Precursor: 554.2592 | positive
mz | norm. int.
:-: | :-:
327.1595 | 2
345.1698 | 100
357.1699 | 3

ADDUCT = [M+NH4]+
FORMULA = C27H36O11
FRAGMENTS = 357.1699 C21H25O5+, 345.1698 C20H25O5+
CLASS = Phenylpropanoids and polyketides > 2-arylbenzofuran flavonoids
SMILES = COc1ccc(C2Oc3c(OC)cc(CCCO)cc3C2COC2OC(CO)C(O)C(O)C2O)cc1OC
NAME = [2-(3,4-Dimethoxyphenyl)-5-(3-hydroxypropyl)-7-methoxy-2,3-dihydro-1-benzofuran-3-yl]methyl hexopyranoside
INSTRUMENT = Orbitrap ID-X
COLLISION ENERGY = 15% (normalized)
